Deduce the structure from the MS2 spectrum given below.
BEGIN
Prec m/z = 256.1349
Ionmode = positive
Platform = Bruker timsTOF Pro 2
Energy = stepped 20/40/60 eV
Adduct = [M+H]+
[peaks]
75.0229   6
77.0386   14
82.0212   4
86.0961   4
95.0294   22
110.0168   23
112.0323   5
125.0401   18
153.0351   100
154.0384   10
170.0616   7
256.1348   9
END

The [M+H]+ assignment implies a neutral mass of 256.1349 - 1.0073 = 255.1276 Da.
Candidates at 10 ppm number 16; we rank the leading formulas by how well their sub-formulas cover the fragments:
C13H18FNO3 +2.2 ppm, 95%
C16H17NO2 +6.6 ppm, 83%
C6H15F2N7O2 +8.2 ppm, 76%
C6H18FN7OS -0.5 ppm, 72%
m/z 95.0294 cannot arise from C16H17NO2, but from C13H18FNO3 it is readily C6H4F+.
Selected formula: C13H18FNO3 (error +2.2 ppm, RDBE 5).
Reading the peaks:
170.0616 C8H9FNO2+, loss of C5H10O
153.0351 C8H6FO2+, loss of C5H13NO
125.0401 C7H6FO+, loss of C6H13NO2
112.0323 C6H5FO+, loss of C7H14NO2
110.0168 C6H3FO+, loss of C7H16NO2
95.0294 C6H4F+, loss of C7H15NO3
86.0961 C5H12N+, loss of C8H7FO3
77.0386 C6H5+, loss of C7H14FNO3; phenyl
75.0229 C6H3+, loss of C7H16FNO3
Hence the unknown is COc1cccc(C(=O)NC(CO)C(C)C)c1F, corresponding to C13H18FNO3.
